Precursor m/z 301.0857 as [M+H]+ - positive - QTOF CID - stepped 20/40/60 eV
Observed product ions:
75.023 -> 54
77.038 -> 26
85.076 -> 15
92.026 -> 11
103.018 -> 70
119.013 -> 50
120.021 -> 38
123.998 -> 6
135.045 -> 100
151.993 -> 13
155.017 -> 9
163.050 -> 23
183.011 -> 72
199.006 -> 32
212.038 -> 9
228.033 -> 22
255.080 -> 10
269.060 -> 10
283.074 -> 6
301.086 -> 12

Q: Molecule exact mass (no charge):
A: 300.0780
Q: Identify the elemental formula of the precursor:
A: C12H17N2O5S+
Q: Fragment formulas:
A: 183.011 C8H7O3S+; 135.045 C8H7O2+; 103.018 C7H3O+
Q: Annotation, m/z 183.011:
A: C8H7O3S+
Q: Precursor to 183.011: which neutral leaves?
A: C4H10N2O2
Q: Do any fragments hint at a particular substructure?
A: 77.038 = phenyl
Q: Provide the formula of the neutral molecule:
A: C12H16N2O5S
Q: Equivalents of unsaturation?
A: 6
Q: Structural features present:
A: ester; amide; methoxy; sulfonamide; benzene ring
Q: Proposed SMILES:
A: CCNC(=O)CNS(=O)(=O)c1ccc(C(=O)OC)cc1
